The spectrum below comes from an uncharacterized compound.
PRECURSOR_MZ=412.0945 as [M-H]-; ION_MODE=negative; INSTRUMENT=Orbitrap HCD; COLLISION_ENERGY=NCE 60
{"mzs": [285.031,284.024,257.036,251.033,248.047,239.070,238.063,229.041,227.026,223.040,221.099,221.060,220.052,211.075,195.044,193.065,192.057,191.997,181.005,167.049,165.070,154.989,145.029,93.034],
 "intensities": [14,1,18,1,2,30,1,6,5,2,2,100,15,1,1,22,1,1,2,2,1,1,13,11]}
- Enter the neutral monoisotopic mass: 413.1030
- Elemental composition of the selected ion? C22H19ClNO5-
- Annotate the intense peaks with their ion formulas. 257.036 C15H10ClO2-; 221.060 C15H9O2-; 193.065 C14H9O-
- What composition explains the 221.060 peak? C15H9O2-
- Name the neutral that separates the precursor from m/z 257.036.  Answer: C7H9NO3
- Candidate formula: C22H20ClNO5
- RDB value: 13
- Can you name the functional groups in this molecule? lactam, ketone, phenol, benzene ring, aryl chloride
- SMILES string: O=C1C(=O)N(CC2CCCO2)C(c2ccc(O)cc2)C1=C(O)c1ccc(Cl)cc1
